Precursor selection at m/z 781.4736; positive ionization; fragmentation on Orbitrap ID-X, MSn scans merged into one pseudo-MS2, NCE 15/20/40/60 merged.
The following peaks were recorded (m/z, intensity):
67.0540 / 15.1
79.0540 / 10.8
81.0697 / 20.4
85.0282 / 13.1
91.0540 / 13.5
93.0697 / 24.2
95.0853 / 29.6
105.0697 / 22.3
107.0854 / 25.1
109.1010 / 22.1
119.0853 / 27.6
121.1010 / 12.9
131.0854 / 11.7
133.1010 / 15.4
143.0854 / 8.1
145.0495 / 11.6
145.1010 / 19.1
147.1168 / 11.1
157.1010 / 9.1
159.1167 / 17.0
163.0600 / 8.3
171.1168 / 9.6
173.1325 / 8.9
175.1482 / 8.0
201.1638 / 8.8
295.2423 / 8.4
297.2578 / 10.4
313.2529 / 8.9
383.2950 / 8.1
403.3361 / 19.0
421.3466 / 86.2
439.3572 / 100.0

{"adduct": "[M+H-H2O]+", "formula": "C42H70O14", "smiles": "CC(=CCCC(CO)C1CCC2(C)C3CCC4C(C)(C)C(OC5OC(CO)C(O)C(O)C5O)CC(O)C45CC35CCC12C)COC1OC(CO)C(O)C(O)C1O"}
